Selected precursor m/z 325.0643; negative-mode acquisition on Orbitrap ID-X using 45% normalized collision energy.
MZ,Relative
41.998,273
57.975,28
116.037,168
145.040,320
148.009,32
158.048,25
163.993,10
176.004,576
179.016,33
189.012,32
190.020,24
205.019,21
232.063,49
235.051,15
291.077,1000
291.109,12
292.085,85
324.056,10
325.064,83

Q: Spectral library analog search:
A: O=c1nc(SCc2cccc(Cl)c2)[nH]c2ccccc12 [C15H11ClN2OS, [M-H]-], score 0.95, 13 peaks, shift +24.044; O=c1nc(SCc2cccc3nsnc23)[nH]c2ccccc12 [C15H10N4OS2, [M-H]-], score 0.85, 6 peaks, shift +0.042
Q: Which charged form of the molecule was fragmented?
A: [M-H]-
Q: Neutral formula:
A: C17H14N2O3S
Q: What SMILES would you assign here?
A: COC(=O)c1ccc(CSc2nc(=O)c3ccccc3[nH]2)cc1
